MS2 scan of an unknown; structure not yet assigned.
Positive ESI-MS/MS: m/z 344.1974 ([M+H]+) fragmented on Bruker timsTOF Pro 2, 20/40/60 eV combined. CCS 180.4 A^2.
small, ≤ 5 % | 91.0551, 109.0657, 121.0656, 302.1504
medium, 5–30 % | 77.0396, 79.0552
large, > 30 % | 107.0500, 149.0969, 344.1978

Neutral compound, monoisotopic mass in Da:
343.1896
Calculated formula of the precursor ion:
C19H26N3O3+
Loss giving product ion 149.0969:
C9H13N3O2
Is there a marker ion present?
91.0551 = benzyl/tropylium, 77.0396 = phenyl
Give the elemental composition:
C19H25N3O3
Identify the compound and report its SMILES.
Cc1nnc(C23COCC2CN(Cc2ccccc2OC(C)C)C3)o1
